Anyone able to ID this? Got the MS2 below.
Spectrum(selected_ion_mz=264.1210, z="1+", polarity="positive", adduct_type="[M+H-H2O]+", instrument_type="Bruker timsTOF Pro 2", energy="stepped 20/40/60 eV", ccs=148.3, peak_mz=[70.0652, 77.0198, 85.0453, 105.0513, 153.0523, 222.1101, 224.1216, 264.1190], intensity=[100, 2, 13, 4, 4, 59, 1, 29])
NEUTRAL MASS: 281.1239
PRECURSOR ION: C12H17F3NO2+
FRAGMENTS: 222.1101 C10H15F3NO+, 153.0523 C6H8F3O+, 105.0513 C5H7F2+, 85.0453 C5H6F+, 70.0652 C4H8N+
DIAGNOSTIC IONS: 70.0652 = pyrrolinium (proline/pyrrolidine immonium)
FORMULA: C12H18F3NO3
RDBE: 3
GROUPS: carboxylic acid, amide, pyrrolidine, trifluoromethyl
SMILES: CC(C)(CC(=O)N1CCCC1CC(=O)O)C(F)(F)F
